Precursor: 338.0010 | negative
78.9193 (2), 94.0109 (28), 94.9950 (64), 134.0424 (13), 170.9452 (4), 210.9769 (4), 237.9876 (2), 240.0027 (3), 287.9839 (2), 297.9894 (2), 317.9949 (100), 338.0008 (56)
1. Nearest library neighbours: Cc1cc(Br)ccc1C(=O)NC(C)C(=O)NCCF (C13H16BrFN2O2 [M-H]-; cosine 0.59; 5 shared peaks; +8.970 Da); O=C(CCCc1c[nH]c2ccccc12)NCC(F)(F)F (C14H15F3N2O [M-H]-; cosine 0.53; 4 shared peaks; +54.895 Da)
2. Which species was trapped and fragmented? [M-H]-
3. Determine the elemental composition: C12H13BrF3NO2
4. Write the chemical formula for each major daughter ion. 317.9949 C12H11BrF2NO2-; 240.0027 C10H11BrNO-; 210.9769 C9H8BrO-; 134.0424 C5H6F2NO-; 94.0109 C2H2F2NO-
5. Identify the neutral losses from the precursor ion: FH (hydrogen fluoride) to 317.9949
6. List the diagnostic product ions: 78.9193 = bromide
7. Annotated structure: O=C(NCC(CO)Cc1cc(Br)ccc1F)C(F)F
8. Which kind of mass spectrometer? Bruker timsTOF Pro 2
9. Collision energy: 20 eV
10. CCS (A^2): 163.4
